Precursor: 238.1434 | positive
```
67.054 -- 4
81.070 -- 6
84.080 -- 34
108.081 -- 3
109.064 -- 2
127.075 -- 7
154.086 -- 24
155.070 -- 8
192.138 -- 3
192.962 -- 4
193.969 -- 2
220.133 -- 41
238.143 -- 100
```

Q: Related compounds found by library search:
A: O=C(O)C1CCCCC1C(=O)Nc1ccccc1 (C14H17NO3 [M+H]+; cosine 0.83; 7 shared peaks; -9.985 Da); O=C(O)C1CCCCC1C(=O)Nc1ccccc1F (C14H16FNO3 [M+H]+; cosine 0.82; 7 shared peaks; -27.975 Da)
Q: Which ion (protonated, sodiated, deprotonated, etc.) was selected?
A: [M+H-H2O]+
Q: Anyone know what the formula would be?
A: C13H21NO4
Q: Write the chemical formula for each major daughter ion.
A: 220.133 C13H18NO2+; 155.070 C8H11O3+; 154.086 C8H12NO2+; 127.075 C7H11O2+; 84.080 C5H10N+
Q: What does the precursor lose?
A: H2O (water) to 220.133
Q: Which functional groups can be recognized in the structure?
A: carboxylic acid, amide, alcohol
Q: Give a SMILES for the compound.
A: O=C(O)C1CCCC(C(=O)NCC2(CO)CC2)C1
Q: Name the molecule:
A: 3-({[1-(hydroxymethyl)cyclopropyl]methyl}carbamoyl)cyclohexane-1-carboxylic acid
Q: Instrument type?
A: Orbitrap ID-X
Q: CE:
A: NCE 20
